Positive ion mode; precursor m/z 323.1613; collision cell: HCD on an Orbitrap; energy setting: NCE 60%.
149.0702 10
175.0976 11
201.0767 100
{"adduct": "[M+H]+", "candidate_formulas": "C17H18N6O (-0.6 ppm), C19H21F3O (-1.3 ppm), C16H28ClFOS (+2.1 ppm), C22H20F2 (+2.2 ppm); 20 CHNOPSFCl formulas within 5 ppm", "formula": "C17H18N6O", "precursor_ion": "C17H19N6O+", "smiles": "CC(C)c1ncncc1C(=O)Nc1cccc(-c2nncn2C)c1"}
